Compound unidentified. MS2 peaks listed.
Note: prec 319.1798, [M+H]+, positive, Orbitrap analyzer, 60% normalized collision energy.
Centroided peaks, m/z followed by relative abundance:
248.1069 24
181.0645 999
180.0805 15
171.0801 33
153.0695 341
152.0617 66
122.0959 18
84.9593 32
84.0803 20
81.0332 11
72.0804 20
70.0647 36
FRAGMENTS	181.0645 C13H9O+; 153.0695 C12H9+; 152.0617 C12H8+; 70.0647 C4H8N+
DIAGNOSTIC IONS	70.0647 = pyrrolinium (proline/pyrrolidine immonium)
FORMULA	C21H22N2O
RDBE	12
SMILES	O=C(NCC#CCN1CCCC1)c1ccc(-c2ccccc2)cc1
